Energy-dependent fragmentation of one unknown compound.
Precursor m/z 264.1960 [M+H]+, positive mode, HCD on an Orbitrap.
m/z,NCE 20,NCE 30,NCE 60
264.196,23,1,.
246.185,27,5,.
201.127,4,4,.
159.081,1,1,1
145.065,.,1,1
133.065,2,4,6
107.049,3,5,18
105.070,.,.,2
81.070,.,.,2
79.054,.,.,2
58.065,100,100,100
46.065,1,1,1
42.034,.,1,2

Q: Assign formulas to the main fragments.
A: 246.185 C16H24NO+, 107.049 C7H7O+, 58.065 C3H8N+
Q: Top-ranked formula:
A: C16H25NO2
Q: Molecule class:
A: Organic oxygen compounds > Organooxygen compounds > Alcohols and polyols
Q: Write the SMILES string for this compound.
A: CN(C)CC(c1ccc(O)cc1)C1(O)CCCCC1
Q: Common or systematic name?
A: Desvenlafaxine
